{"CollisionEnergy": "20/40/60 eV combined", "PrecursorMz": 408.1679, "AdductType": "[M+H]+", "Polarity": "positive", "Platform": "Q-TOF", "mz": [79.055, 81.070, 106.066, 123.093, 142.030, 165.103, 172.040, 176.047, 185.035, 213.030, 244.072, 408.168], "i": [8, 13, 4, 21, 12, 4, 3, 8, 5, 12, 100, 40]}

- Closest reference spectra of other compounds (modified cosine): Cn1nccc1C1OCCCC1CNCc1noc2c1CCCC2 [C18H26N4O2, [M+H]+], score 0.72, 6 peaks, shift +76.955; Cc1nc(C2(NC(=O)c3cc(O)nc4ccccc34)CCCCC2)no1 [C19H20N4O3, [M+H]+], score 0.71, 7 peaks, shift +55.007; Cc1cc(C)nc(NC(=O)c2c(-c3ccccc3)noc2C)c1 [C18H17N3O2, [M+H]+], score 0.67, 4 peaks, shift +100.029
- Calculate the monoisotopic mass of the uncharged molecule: 407.1594
- Based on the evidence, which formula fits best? C21H21N5O4
- Write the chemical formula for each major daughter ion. 244.072 C12H10N3O3+, 213.030 C11H5N2O3+, 185.035 C10H5N2O2+, 176.047 C8H6N3O2+, 123.093 C7H11N2+, 106.066 C7H8N+, 81.070 C6H9+, 79.055 C6H7+
- Connectivity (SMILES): Cc1nc(C2(NC(=O)c3cc(-c4ccco4)nc4onc(C)c34)CCCCC2)no1
